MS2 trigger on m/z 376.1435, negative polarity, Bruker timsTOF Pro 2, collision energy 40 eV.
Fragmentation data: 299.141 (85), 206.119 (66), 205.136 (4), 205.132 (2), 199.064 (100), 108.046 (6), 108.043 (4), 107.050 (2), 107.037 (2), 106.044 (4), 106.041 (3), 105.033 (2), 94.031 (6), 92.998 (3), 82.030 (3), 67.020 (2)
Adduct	[M-H]-
Candidate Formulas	C19H24ClN3O3 (+0.4 ppm), C12H30Cl2N5O2P (-1.7 ppm), C15H22F3N5OS (+2.8 ppm), C14H21F6N3O2 (-8.0 ppm); 94 CHNOPSFCl formulas within 10 ppm
Formula	C19H24ClN3O3
Fragments	299.141 C17H19N2O3-; 108.046 C6H6NO-; 94.031 C5H4NO-
Smiles	CCN(CC)C(=O)Cc1ccc(NC(=O)CCc2c(C)noc2Cl)cc1
